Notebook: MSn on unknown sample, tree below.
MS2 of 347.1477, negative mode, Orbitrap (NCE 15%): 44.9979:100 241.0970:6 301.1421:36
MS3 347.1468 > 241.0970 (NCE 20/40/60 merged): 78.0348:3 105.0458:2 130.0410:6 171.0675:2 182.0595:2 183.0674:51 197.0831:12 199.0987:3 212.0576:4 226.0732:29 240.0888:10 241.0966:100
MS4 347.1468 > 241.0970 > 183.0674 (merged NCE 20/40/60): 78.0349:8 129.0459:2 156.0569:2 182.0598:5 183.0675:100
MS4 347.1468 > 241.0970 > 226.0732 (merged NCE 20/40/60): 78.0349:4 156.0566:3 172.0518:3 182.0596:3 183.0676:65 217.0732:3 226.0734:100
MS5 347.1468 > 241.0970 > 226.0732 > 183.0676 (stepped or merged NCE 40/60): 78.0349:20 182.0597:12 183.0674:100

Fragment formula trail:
C15H19N6O4- -(C3H8NO3)-> C12H11N5O- -(CH3)-> C11H8N5O- -(CHNO)-> C10H7N4-
Identify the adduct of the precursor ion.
[M+HCOO]-
Best-fit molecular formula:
C14H18N6O2
Compound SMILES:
CCn1nccc1CN(CCO)c1ncnc2onc(C)c12
